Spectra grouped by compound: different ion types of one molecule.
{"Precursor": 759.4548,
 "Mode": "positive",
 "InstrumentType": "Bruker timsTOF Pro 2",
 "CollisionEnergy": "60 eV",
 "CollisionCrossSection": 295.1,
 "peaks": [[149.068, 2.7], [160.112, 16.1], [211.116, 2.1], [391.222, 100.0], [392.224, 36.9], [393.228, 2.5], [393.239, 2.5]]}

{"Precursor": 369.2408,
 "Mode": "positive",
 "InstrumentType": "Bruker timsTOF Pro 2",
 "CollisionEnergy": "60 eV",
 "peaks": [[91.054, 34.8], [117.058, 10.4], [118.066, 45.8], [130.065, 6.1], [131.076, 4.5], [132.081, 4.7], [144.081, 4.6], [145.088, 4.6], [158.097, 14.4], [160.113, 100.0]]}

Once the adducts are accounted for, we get 368.2328 from 759.4548 as [2M+Na]+; 368.2335 from 369.2408 as [M+H]+.
formula: C20H28N6O
fragments: from the [2M+Na]+ precursor, 391.222 C20H28N6NaO+, 160.112 C11H14N+
name: N-methyl-1-(piperidin-4-yl)-N-{[2-(pyrrolidin-1-yl)phenyl]methyl}-1H-1,2,3-triazole-4-carboxamide
smiles: CN(Cc1ccccc1N1CCCC1)C(=O)c1cn(C2CCNCC2)nn1
